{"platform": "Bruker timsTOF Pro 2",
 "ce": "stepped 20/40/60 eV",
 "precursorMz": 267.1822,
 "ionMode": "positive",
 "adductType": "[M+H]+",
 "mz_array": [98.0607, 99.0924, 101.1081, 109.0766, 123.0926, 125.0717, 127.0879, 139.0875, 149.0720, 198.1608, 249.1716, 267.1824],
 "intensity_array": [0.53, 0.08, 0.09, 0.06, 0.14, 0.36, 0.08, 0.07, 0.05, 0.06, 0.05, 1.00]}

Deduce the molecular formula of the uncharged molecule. C13H22N4O2. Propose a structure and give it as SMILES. Cc1nn(C)c(C)c1OCC(=O)N1CCNCC1C.
